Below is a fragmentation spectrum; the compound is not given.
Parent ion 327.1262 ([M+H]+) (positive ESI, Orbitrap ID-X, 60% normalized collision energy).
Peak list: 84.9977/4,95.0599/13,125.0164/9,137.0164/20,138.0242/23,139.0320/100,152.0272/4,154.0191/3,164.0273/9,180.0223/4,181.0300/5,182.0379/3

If [M+H]+ is correct, the neutral compound is 327.1262 - 1.0073 = 326.1189 Da.
Exam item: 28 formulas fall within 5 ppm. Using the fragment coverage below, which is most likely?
C12H18F4N4S +0.3 ppm, 87%
C10H15FN10S +1.0 ppm, 92%
C17H18N4OS -3.7 ppm, 100%
C9H20ClFN8S -4.6 ppm, 82%
C17H18N4OS accounts for the largest share of fragment intensity and is selected (-3.7 ppm, RDBE 11).
Breaking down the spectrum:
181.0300 C7H7N3OS+, loss of C10H12N
180.0223 C7H6N3OS+, loss of C10H13N
164.0273 C7H6N3S+, loss of C10H13NO
139.0320 C6H7N2S+, loss of C11H12N2O
138.0242 C6H6N2S+, loss of C11H13N2O
137.0164 C6H5N2S+, loss of C11H14N2O
125.0164 C5H5N2S+, loss of C12H14N2O
Assign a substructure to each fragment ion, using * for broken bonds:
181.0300 *NC(=O)c1c(C)nc2sccn12
180.0223 *NC(=O)c1c(C)nc2sccn12
139.0320 *c1c(C)nc2sccn12
138.0242 *c1c(C)nc2sccn12
Assigned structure Cc1nc2sccn2c1C(=O)NN=Cc1ccc(C(C)C)cc1; molecular formula C17H18N4OS.
Spatial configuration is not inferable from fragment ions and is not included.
